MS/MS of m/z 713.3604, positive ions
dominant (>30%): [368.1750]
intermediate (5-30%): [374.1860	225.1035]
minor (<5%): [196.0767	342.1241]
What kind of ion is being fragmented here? [2M+Na]+
Neutral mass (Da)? 345.1853
What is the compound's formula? C19H24FN3O2
Peak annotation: 368.1750 C19H24FN3NaO2+
Any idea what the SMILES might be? c1nn(-c2ccc(F)cc2)c(C(C)C)c1C(=O)NCC1CCCOC1
MS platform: Bruker timsTOF Pro 2
Energy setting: stepped 20/40/60 eV
CCS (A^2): 274.2
